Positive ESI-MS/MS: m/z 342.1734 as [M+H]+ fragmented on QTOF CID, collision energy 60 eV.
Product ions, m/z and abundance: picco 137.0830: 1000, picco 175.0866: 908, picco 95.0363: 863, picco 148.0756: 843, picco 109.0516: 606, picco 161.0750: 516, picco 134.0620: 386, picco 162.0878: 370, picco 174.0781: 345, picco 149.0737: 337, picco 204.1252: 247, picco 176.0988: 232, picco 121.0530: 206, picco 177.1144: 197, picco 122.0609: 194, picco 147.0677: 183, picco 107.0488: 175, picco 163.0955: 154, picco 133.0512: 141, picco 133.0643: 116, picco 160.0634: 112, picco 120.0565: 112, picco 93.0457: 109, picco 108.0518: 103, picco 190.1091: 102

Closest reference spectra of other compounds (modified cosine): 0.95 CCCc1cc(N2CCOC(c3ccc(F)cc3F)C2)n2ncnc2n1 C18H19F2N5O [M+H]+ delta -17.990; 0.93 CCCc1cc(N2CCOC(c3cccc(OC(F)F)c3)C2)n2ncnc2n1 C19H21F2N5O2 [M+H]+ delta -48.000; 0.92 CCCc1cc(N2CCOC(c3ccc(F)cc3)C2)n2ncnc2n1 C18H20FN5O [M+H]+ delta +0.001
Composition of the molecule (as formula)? C18H20FN5O
Assign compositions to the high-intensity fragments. 162.0878 C8H10N4+; 149.0737 C10H10F+; 148.0756 C9H10NO+
Canonical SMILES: CCCc1cc(N2CCOC(c3ccccc3F)C2)n2ncnc2n1
